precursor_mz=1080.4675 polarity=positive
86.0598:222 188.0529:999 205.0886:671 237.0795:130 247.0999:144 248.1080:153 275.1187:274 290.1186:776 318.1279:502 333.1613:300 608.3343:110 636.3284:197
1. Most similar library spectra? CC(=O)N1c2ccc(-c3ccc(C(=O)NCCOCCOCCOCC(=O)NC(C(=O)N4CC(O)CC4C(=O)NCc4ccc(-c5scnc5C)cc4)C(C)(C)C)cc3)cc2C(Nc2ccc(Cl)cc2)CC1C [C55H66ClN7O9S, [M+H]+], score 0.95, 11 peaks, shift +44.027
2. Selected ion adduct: [M+H]+
3. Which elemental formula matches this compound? C57H70ClN7O10S
4. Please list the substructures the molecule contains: amide; alcohol; aniline nitrogen; benzene ring; pyrrolidine; thiazole; aryl chloride
5. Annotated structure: O=C(NCCOCCOCCOCCOCC(=O)NC(C(=O)N1CC(O)CC1C(=O)NCc1ccc(-c2scnc2C)cc1)C(C)(C)C)c1ccc(-c2ccc3c(c2)C(Nc2ccc(Cl)cc2)CC(C)N3C(C)=O)cc1
6. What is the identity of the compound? MZP-55
7. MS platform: Orbitrap ID-X
8. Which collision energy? merged NCE 15/20/60
